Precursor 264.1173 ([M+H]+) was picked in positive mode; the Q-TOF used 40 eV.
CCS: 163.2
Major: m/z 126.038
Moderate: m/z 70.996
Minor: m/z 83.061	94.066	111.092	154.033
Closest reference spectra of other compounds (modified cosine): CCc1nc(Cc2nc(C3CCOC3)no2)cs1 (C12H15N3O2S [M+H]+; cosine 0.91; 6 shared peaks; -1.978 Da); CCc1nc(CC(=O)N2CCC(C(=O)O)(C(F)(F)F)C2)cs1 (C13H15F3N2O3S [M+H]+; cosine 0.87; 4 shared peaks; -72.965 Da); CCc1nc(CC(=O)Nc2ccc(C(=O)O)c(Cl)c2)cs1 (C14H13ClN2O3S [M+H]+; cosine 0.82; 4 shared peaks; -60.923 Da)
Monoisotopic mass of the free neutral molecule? 263.1092
Which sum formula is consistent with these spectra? C13H17N3OS
MS2 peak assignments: 126.038 C6H8NS+, 111.092 C6H11N2+
Candidate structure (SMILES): CCc1nc(Cc2nc(C3CCCC3)no2)cs1
